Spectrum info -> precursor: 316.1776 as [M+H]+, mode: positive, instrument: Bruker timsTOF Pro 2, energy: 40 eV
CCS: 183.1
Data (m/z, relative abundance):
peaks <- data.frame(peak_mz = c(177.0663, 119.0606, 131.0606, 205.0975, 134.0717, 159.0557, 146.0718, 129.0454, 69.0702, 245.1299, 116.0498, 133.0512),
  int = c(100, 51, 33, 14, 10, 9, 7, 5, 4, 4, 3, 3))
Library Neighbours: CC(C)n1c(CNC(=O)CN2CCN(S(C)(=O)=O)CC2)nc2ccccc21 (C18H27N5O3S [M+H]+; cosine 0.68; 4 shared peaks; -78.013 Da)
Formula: C16H21N5O2
Rdbe: 9
Name: 2-(cyclopentyloxy)-N-[3-(1-ethyl-1H-1,2,3,4-tetrazol-5-yl)phenyl]acetamide
Smiles: CCn1nnnc1-c1cccc(NC(=O)COC2CCCC2)c1
